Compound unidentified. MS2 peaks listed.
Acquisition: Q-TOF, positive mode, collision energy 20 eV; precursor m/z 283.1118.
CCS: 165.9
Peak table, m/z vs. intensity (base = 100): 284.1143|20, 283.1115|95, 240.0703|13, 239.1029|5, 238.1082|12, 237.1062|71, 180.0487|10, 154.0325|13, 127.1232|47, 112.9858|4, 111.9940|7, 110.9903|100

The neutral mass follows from [M+H]+ as 283.1118 - 1.0073 = 282.1045 Da.
Candidates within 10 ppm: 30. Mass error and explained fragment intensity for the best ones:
C10H19FN2O4S -1.5 ppm, 46%
C13H18N2O3S +2.5 ppm, 86%
C7H19N6O2PS +6.2 ppm, 82%
Scoring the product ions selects C13H18N2O3S (mass error +2.5 ppm, RDBE 6).
Candidate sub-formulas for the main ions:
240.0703 C11H14NO3S+, loss of C2H5N
237.1062 C12H17N2OS+, loss of formic acid (or H2O + CO) (CH2O2)
180.0487 C9H10NOS+, loss of C4H9NO2
154.0325 C7H8NOS+, loss of C6H11NO2
127.1232 C7H15N2+, loss of C6H4O3S
110.9903 C5H3OS+, loss of C8H16N2O2
Q: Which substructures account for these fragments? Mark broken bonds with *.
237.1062 *C(CC)N1CCN(C(=O)c2cccs2)CC1
180.0487 *CCN(CC*)C(=O)c1cccs1
127.1232 *C(CC)N1CCN(*)CC1
110.9903 *C(=O)c1cccs1
The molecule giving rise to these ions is CCC(C(=O)O)N1CCN(C(=O)c2cccs2)CC1 (C13H18N2O3S).
